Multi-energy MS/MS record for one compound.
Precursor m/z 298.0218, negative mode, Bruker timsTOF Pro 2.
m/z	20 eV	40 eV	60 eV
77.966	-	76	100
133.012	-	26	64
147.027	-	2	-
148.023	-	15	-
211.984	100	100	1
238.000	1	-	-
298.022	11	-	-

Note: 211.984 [C8H6NO2S2-] is the top peak at low CE, replaced by 77.966 [NO2S-] once the energy is high.
adduct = [M-H]-
fragments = 211.984 C8H6NO2S2-, 133.012 C8H5S-, 77.966 NO2S-
formula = C12H13NO4S2
name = (3R)-3-(1-benzothiophene-2-sulfonamido)butanoic acid
smiles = CC(CC(=O)O)NS(=O)(=O)c1cc2ccccc2s1
